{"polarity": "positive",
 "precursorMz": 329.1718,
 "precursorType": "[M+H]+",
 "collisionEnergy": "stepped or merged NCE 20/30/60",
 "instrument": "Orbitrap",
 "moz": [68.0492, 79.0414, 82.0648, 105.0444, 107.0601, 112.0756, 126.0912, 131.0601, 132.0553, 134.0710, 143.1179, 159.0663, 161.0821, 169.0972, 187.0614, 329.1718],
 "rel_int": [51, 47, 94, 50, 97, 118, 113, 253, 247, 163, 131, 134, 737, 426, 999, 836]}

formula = C16H20N6O2
smiles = CN1CC(CCNC(=O)Nc2cnn(-c3ccncc3)c2)CC1=O
name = 3-[2-(1-methyl-5-oxopyrrolidin-3-yl)ethyl]-1-[1-(pyridin-4-yl)-1H-pyrazol-4-yl]urea
